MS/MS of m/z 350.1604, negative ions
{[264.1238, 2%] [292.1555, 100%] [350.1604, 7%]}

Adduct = [M-H]-
Candidate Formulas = C12H26FN7S2 (+0.5 ppm), C18H25NO6 (-1.5 ppm), C19H26FNO2S (+2.4 ppm), C19H29NOS2 (-3.9 ppm), C11H22F5N5O2 (-4.8 ppm); 18 CHNOPSFCl formulas within 5 ppm
Formula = C18H25NO6
Fragments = 292.1555 C16H22NO4-
Rdbe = 7
Smiles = CCOc1cc(C(=O)N(C)CC2CCCCO2)ccc1OCC(=O)O
Instrument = Orbitrap ID-X
Collision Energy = NCE 20
